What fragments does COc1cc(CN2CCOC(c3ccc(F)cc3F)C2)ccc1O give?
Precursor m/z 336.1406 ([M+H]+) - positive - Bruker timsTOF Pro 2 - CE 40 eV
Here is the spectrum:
S, >30%: m/z 137.0606
M, 5-30%: m/z 94.0417 122.0368 200.0886
W, <5%: m/z 182.0780
Collision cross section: 179.9
